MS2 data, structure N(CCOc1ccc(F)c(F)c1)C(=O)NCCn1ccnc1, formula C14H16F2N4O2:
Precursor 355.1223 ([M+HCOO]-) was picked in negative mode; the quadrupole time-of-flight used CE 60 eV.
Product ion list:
| Ion m/z | height |
| --- | --- |
| 89.003 | 13 |
| 109.009 | 6 |
| 129.015 | 100 |
CCS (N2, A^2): 185.0
